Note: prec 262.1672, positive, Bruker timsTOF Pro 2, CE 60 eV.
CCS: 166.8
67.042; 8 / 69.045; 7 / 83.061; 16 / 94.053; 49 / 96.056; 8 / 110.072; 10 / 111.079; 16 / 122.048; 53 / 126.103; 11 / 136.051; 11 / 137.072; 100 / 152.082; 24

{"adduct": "[M+H]+", "neutral_mass": "261.1590", "formula": "C13H19N5O", "fragments": "152.082 C7H10N3O+; 137.072 C7H9N2O+; 136.051 C6H6N3O+; 126.103 C6H12N3+; 110.072 C5H8N3+; 94.053 C5H6N2+; 69.045 C3H5N2+", "rdbe": "7", "groups": "amide; pyrazole", "smiles": "Cc1nn(C)c(NC(=O)c2cc(C(C)C)[nH]n2)c1C"}
